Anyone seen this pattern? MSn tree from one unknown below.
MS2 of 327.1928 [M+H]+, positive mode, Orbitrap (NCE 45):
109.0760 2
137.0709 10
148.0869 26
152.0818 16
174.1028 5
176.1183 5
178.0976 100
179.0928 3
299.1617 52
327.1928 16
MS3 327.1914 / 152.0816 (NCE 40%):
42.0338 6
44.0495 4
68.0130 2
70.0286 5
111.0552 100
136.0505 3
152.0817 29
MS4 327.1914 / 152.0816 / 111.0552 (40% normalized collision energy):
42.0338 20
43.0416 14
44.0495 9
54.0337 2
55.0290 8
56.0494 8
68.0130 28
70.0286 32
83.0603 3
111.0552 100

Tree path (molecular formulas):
C17H23N6O+, minus C10H13N3 gives C7H10N3O+, minus C2H3N gives C5H7N2O+
Question: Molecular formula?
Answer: C17H22N6O
Question: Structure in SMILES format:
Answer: COc1cc(N2CCN(c3cc(C4CCC4)ncn3)CC2)ncn1
